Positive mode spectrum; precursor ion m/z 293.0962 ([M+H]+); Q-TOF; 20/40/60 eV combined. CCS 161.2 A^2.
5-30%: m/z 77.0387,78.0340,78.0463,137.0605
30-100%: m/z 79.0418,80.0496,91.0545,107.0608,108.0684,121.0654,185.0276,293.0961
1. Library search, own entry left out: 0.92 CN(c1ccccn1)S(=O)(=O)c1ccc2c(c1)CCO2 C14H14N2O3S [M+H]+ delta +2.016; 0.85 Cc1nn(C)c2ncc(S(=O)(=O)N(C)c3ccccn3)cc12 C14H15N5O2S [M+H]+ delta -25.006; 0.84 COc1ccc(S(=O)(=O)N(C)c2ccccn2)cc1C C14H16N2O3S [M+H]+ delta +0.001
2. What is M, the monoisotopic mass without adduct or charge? 292.0882
3. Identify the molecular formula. C14H16N2O3S
4. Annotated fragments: 185.0276 C8H9O3S+; 121.0654 C8H9O+; 108.0684 C6H8N2+; 107.0608 C6H7N2+; 91.0545 C7H7+; 80.0496 C5H6N+; 79.0418 C5H5N+; 77.0387 C6H5+
5. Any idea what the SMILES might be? COc1ccc(S(=O)(=O)N(C)c2ccccn2)c(C)c1
